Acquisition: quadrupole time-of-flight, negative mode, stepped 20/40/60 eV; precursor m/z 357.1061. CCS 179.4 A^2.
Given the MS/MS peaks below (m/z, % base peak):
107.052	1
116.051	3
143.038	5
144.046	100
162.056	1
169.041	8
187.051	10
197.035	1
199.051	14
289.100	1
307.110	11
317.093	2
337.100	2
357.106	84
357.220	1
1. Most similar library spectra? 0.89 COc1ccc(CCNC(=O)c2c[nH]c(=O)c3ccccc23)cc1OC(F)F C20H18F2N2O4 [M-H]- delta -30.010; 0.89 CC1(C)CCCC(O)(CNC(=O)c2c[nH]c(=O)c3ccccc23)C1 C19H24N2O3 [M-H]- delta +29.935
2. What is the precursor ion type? [M-H]-
3. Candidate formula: C19H16F2N2O3
4. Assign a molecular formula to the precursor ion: C19H15F2N2O3-
5. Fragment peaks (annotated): 307.110 C18H15N2O3-, 199.051 C11H7N2O2-, 187.051 C10H7N2O2-, 169.041 C10H5N2O-, 144.046 C9H6NO-
6. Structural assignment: O=C(NCCc1ccccc1OC(F)F)c1c[nH]c(=O)c2ccccc12
